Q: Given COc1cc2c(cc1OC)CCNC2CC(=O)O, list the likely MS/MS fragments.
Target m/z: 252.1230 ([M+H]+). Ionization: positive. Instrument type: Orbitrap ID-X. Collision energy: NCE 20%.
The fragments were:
192.102/100 = C11H14NO2+,252.123/25 = C13H18NO4+,165.091/13 = C10H13O2+,189.091/11 = C12H13O2+,191.106/7 = C12H15O2+,234.112/5 = C13H16NO3+,235.096/5 = C13H15O4+,217.086/3 = C13H13O3+
